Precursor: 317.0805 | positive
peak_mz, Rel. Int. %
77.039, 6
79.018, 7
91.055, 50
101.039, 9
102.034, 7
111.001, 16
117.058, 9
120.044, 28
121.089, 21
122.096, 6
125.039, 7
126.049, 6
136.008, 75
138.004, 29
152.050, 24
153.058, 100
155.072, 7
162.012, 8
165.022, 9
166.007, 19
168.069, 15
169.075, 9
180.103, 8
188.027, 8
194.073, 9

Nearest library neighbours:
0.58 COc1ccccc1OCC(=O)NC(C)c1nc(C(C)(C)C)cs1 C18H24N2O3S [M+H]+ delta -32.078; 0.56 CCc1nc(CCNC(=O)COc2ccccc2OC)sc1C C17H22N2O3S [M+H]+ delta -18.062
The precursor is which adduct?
[M+H]+
What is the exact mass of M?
316.0727
What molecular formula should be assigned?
C15H13ClN4O2
Which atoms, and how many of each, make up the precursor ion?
C15H14ClN4O2+
Which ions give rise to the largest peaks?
169.075 C11H9N2+, 168.069 C11H8N2+, 166.007 C8H5ClNO+, 111.001 C6H4Cl+, 91.055 C7H7+
Do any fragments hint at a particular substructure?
91.055 = benzyl/tropylium; 77.039 = phenyl
Inferred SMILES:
Cc1nc(C(NC(=O)c2ccc[nH]2)c2ccc(Cl)cc2)no1
Instrument:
Bruker timsTOF Pro 2
Collision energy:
60 eV
Collision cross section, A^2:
179.1
